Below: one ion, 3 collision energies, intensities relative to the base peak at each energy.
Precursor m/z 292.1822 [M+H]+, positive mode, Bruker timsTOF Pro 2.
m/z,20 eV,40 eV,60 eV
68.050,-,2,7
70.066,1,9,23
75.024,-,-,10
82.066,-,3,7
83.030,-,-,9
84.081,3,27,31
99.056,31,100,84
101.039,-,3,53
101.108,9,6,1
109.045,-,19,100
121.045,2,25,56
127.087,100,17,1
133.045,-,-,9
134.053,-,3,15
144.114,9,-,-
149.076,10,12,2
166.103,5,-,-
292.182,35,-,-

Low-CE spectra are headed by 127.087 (C6H11N2O+); high-CE spectra are headed by 109.045 (C7H6F+).
What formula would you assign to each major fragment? 149.076 C10H10F+; 134.053 C9H7F+; 127.087 C6H11N2O+; 121.045 C8H6F+; 109.045 C7H6F+; 101.039 C8H5+; 99.056 C4H7N2O+; 84.081 C5H10N+. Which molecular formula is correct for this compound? C16H22FN3O. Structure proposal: CNC1CCN(C(=O)NCC2(c3ccc(F)cc3)CC2)C1.
